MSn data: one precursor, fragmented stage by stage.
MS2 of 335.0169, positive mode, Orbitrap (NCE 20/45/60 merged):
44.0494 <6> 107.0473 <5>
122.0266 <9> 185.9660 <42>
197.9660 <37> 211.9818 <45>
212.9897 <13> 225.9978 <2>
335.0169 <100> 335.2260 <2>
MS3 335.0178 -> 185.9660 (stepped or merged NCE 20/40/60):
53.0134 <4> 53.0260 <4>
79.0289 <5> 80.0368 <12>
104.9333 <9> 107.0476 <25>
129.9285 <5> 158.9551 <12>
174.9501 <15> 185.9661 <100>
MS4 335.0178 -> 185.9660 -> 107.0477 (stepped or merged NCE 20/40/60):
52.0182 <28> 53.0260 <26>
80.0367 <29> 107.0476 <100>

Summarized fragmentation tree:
C10H16BrN4O2S+ -(C5H11NO2S)-> C5H5BrN3+ -(Br)-> C5H5N3+
adduct	[M+H]+
formula	C10H15BrN4O2S
smiles	CN(CC1CN(c2ncc(Br)cn2)C1)S(C)(=O)=O
